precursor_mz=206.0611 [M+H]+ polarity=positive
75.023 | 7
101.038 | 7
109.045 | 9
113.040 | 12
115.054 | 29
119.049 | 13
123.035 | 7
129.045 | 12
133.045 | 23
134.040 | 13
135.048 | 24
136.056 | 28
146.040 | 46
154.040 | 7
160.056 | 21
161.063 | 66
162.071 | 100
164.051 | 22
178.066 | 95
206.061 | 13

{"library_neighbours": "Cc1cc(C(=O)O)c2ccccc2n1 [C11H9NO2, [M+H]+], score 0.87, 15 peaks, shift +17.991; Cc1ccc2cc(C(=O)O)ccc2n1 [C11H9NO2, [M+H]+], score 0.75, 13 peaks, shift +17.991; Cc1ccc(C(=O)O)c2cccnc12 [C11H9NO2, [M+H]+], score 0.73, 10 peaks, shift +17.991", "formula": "C11H8FNO2", "precursor_ion": "C11H9FNO2+", "fragments": "178.066 C10H9FNO+, 162.071 C10H9FN+, 161.063 C10H8FN+", "smiles": "Cc1cc(C(=O)O)c2ccc(F)cc2n1", "name": "7-fluoro-2-methylquinoline-4-carboxylic acid", "instrument": "Orbitrap ID-X", "collision_energy": "NCE 60%"}
